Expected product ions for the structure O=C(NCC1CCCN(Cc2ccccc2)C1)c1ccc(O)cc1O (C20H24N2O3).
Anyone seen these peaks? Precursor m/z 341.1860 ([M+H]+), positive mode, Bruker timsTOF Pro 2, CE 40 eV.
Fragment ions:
30-100%: m/z 91.0548, 137.0238, 188.1440, 205.1705
5-30%: m/z 134.0971
0-5%: m/z 84.0813, 96.0818, 98.0967
